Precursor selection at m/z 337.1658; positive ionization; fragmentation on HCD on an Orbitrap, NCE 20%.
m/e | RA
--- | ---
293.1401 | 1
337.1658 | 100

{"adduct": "[M+H]+", "neutral_mass": "336.1586", "candidate_formulas": "C19H20N4O2 (-0.3 ppm), C11H22ClFN8O (-1.2 ppm), C12H17FN10O (+4.3 ppm); 22 CHNOPSFCl formulas within 5 ppm", "formula": "C19H20N4O2", "smiles": "c1(-c2ccnc(N3CCOCC3)c2)noc(CCc2ccccc2)n1", "name": "4-{4-[5-(2-PHENYLETHYL)-1,2,4-OXADIAZOL-3-YL]PYRIDIN-2-YL}MORPHOLINE"}
